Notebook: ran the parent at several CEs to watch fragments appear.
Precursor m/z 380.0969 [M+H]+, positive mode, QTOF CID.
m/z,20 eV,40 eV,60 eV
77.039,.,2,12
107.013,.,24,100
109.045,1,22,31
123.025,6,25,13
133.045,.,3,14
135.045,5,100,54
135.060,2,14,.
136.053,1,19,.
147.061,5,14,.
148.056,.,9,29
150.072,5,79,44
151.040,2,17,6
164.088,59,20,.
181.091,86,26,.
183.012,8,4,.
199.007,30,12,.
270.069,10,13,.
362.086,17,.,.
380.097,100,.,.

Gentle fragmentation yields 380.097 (C18H19FNO5S+) as the main ion, while stronger fragmentation makes 107.013 (C6H3O2+) the main ion.
fragments: 362.086 C18H17FNO4S+; 164.088 C10H11FN+; 150.072 C9H9FN+; 148.056 C9H7FN+; 147.061 C10H8F+; 135.060 C9H8F+; 133.045 C9H6F+; 123.025 C7H4FO+
formula: C18H18FNO5S
smiles: O=S(=O)(c1ccc2c(c1)OCCO2)N1CCOC(c2ccc(F)cc2)C1
